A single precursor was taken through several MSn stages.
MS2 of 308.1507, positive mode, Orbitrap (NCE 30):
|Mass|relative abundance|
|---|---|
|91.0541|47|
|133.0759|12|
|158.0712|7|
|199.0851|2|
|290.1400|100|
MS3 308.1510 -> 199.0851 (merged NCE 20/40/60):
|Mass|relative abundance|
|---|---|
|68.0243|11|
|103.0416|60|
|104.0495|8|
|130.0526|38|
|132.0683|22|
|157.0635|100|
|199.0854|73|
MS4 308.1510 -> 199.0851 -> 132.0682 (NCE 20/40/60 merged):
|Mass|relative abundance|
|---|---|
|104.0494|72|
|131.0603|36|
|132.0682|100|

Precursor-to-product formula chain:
C17H18N5O+ -(C7H9O)-> C10H9N5+
Fragmented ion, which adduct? [M+H]+
Provide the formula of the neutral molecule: C17H17N5O
Any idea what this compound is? Ogerin
SMILES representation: Nc1nc(NCc2ccccc2)nc(-c2ccccc2CO)n1
